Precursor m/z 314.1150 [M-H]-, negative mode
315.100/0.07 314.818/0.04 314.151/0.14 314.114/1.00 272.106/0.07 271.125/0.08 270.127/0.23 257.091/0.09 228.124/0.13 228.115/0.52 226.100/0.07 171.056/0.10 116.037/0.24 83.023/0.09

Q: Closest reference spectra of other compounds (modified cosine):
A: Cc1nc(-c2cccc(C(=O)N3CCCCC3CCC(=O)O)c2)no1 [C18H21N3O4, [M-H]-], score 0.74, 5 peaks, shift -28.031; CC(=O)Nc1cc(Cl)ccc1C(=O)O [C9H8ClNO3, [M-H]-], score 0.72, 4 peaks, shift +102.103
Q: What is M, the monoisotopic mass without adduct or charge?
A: 315.1219
Q: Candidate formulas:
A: C16H17N3O4 (+1.2 ppm), C14H19F2N3OS (+1.9 ppm), C14H22FN3S2 (-5.2 ppm); 43 CHNOPSFCl formulas within 10 ppm
Q: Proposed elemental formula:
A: C16H17N3O4
Q: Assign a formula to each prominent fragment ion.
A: 272.106 C14H14N3O3-; 270.127 C15H16N3O2-; 228.115 C13H14N3O-; 226.100 C13H12N3O-; 171.056 C10H7N2O-
Q: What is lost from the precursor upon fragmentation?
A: CO2 (carbon dioxide) to 270.127
Q: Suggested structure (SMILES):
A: Cc1nc(-c2cccc(C(=O)N3CCC(C(=O)O)CC3)c2)no1
Q: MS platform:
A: Bruker timsTOF Pro 2
Q: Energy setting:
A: 20/40/60 eV combined
Q: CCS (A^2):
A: 196.5
